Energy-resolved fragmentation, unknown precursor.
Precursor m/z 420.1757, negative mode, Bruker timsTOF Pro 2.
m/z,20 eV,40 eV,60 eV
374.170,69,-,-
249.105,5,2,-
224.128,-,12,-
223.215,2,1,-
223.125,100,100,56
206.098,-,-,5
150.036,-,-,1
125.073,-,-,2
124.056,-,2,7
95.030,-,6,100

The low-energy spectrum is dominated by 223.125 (C12H16FN2O-), the high-energy spectrum by 95.030 (C6H4F-).
Q: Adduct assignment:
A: [M+HCOO]-
Q: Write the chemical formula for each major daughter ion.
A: 374.170 C20H22F2N3O2-, 223.125 C12H16FN2O-, 95.030 C6H4F-
Q: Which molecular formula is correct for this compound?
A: C20H23F2N3O2
Q: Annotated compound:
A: N-[(4-fluorophenyl)methyl]-2-({[(4-fluorophenyl)methyl]carbamoyl}amino)pentanamide
Q: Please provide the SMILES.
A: CCCC(NC(=O)NCc1ccc(F)cc1)C(=O)NCc1ccc(F)cc1
